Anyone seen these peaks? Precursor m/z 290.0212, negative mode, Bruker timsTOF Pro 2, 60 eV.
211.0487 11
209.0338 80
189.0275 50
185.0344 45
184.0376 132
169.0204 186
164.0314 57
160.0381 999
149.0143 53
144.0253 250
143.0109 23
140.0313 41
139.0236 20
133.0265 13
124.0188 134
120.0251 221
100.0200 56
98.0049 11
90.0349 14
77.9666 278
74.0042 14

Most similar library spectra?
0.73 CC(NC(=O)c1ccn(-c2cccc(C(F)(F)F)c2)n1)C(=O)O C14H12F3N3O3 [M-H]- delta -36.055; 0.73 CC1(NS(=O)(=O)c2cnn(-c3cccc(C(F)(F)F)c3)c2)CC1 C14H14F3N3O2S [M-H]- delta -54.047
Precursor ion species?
[M-H]-
Formula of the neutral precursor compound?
C10H8F3N3O2S
Annotated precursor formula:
C10H7F3N3O2S-
Connectivity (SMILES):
NS(=O)(=O)c1cnn(-c2cccc(C(F)(F)F)c2)c1
